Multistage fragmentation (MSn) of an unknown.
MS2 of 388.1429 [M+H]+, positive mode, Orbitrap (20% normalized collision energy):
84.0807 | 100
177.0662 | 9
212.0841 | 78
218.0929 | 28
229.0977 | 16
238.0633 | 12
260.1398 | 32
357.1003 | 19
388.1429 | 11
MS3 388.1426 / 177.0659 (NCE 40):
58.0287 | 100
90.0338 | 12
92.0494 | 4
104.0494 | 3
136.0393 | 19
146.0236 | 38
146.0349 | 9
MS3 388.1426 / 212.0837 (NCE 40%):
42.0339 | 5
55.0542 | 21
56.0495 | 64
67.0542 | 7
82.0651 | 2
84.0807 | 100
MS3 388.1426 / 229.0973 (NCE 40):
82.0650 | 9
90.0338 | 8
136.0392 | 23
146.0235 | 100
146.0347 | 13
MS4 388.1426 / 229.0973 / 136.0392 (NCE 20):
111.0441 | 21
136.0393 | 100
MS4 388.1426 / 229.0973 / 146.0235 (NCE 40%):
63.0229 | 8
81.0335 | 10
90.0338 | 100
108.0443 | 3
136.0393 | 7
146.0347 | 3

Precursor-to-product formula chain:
C20H23ClN3O3+, minus C11H14ClNO gives C9H9N2O2+
C20H23ClN3O3+, minus C9H8N2O2 gives C11H15ClNO+
C20H23ClN3O3+, minus C7H10ClNO gives C13H13N2O2+, minus C5H9N gives C8H4NO2+
Give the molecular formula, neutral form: C20H22ClN3O3. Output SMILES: CNC(=O)c1cccc(NC(=O)N2CCC(Oc3ccccc3Cl)CC2)c1.
